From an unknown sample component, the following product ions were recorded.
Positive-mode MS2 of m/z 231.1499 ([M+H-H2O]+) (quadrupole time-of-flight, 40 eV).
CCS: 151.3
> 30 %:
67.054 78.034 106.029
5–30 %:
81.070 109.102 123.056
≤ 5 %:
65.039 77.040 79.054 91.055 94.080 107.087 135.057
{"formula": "C14H20N2O2", "rdbe": "6", "groups": "amide, alcohol, pyridine", "smiles": "O=C(NCC1(O)CCCCCC1)c1ccccn1", "name": "N-[(1-hydroxycycloheptyl)methyl]pyridine-2-carboxamide"}
